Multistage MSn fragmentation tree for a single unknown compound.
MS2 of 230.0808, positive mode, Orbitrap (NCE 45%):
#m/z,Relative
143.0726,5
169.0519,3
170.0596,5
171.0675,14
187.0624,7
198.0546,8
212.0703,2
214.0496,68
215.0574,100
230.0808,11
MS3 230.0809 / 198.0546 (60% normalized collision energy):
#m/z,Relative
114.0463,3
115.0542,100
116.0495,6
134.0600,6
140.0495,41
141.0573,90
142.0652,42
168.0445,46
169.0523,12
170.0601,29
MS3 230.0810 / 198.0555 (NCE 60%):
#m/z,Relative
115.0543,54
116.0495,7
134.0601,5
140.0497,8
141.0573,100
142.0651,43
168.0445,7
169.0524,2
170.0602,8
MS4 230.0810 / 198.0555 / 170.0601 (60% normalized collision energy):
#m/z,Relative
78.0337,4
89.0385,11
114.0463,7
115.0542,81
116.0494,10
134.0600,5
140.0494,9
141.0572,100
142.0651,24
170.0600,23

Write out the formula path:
C13H12NO3+, minus CH4O gives C12H8NO2+, minus CO gives C11H8NO+
Determine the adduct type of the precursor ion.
[M+H]+
Formula:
C13H11NO3
Resolved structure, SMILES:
c1ccc(-c2cc(C(=O)O)ccc2OC)nc1
What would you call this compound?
4-methoxy-3-(pyridin-2-yl)benzoic acid
